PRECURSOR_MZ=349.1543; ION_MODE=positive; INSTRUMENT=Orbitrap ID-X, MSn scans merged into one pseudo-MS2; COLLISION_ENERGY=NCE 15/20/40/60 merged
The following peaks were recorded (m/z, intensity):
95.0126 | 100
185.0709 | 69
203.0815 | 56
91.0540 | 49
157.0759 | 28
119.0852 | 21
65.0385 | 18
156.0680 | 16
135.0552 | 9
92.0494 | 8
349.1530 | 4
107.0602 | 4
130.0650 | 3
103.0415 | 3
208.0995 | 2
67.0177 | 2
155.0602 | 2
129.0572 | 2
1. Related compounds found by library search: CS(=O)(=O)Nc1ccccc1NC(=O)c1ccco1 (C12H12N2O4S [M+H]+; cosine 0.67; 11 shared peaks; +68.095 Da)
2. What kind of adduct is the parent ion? [M+H]+
3. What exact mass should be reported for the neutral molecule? 348.1474
4. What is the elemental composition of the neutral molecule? C21H20N2O3
5. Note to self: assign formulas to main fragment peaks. 203.0815 C11H11N2O2+; 185.0709 C11H9N2O+; 157.0759 C10H9N2+; 156.0680 C10H8N2+; 135.0552 C7H7N2O+; 119.0852 C9H11+; 95.0126 C5H3O2+; 91.0540 C7H7+
6. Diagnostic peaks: 91.0540 = benzyl/tropylium
7. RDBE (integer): 13
8. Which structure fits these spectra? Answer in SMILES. N(C(=O)c1ccco1)c1ccccc1NC(=O)C(CC)c1ccccc1
